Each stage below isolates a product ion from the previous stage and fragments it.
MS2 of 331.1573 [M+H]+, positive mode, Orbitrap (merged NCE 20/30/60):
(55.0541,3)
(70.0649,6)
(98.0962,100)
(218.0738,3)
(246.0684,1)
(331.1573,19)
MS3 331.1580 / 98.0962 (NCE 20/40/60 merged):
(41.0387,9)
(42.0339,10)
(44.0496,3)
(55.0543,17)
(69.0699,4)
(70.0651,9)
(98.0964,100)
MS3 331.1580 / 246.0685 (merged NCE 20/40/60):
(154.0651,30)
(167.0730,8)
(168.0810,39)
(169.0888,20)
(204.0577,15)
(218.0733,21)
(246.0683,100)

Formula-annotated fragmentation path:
C19H24ClN2O+, minus C13H12ClNO gives C6H12N+
C19H24ClN2O+, minus C5H11N gives C14H13ClNO+
Question: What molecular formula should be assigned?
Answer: C19H23ClN2O
Question: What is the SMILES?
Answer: Cc1cc(C(=O)CN2CCCCC2)c(C)n1-c1ccc(Cl)cc1
